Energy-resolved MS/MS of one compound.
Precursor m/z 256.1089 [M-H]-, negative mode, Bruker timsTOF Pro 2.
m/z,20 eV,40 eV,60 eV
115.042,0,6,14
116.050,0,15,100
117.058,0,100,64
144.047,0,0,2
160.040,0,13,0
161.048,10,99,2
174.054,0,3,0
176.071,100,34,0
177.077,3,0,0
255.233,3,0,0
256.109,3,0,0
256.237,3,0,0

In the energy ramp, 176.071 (C10H10NO2-) starts as the base peak and 116.050 (C8H6N-) ends as it.
fragments	176.071 C10H10NO2-; 161.048 C9H7NO2-; 160.040 C9H6NO2-; 117.058 C8H7N-; 116.050 C8H6N-; 115.042 C8H5N-
formula	C14H15N3O2
smiles	COC(=O)c1ccc2c(c1)CCN2Cc1cc[nH]n1
